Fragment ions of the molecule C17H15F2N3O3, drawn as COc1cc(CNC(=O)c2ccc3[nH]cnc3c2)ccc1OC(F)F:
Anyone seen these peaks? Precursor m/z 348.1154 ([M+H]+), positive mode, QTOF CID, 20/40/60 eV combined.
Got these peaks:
145.040 ... 1.00 = C8H5N2O+ | 117.045 ... 0.36 = C7H5N2+ | 308.104 ... 0.36 = C17H14N3O3+ | 348.116 ... 0.32 = C17H16F2N3O3+ | 328.109 ... 0.24 = C17H15FN3O3+
264.113 ... 0.12 = C16H14N3O+ | 91.055 ... 0.06 | 90.034 ... 0.05 | 280.109 ... 0.05 | 137.060 ... 0.03 = C8H9O2+
158.072 ... 0.03 = C9H8N3+ | 207.091 ... 0.03 | 144.056 ... 0.02 = C8H6N3+
CCS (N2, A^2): 181.4
